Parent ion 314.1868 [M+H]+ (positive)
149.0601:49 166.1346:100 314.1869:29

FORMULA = C18H23N3O2
PRECURSOR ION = C18H24N3O2+
SMILES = CCc1ccc(C(=O)N2CCC(c3ccnn3C)CC2)c(O)c1
NAME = 5-ethyl-2-[4-(1-methyl-1H-pyrazol-5-yl)piperidine-1-carbonyl]phenol
INSTRUMENT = Bruker timsTOF Pro 2
COLLISION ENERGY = 20 eV
CCS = 182.8
